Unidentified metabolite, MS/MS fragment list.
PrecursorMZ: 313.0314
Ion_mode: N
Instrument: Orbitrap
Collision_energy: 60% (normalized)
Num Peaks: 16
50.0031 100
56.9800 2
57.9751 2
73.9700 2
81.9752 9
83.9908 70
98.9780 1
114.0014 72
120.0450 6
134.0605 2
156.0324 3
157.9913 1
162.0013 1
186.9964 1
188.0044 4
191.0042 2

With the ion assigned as [M-H]-, the free molecule has mass 313.0314 + 1.0073 = 314.0387.
41 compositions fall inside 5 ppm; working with C12H14N2O4S2 (-2.6 ppm; RDBE 7).
Peak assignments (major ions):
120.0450 C7H6NO-, loss of C5H7NO3S2
114.0014 C4H4NOS-, loss of C8H9NO3S
83.9908 C3H2NS-, loss of C9H11NO4S
81.9752 C3NS-, loss of C9H13NO4S
Suggested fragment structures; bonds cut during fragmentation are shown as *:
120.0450 *CN(*)c1cccc(O)c1
114.0014 *c1csnc1OC
83.9908 *c1csnc1*
81.9752 *c1csnc1*
Answer: C12H14N2O4S2, CCN(c1cccc(O)c1)S(=O)(=O)c1csnc1OC
